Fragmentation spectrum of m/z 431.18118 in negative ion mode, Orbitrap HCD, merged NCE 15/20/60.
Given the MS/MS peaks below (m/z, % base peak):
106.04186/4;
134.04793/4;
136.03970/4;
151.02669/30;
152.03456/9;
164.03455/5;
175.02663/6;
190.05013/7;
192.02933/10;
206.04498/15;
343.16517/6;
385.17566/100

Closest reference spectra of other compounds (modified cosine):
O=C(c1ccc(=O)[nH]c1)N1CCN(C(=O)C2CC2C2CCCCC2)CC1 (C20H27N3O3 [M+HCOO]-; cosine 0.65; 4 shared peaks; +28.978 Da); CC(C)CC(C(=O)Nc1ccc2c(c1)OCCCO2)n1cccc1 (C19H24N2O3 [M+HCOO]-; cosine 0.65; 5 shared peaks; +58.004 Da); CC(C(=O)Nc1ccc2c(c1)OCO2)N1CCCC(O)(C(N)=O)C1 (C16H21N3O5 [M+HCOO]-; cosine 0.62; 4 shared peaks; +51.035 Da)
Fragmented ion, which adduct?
[M+HCOO]-
exact_mass_neutral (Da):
386.1842
Deduce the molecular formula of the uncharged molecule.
C21H26N2O5
Major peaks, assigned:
385.17566 C21H25N2O5-; 206.04498 C10H8NO4-; 151.02669 C7H5NO3-
What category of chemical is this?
Organoheterocyclic compounds > Benzoxazines > Benzoxazinones
Compound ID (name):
Olodaterol
2D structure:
COc1ccc(CC(C)(C)NCC(O)c2cc(O)cc3c2OCC(=O)N3)cc1
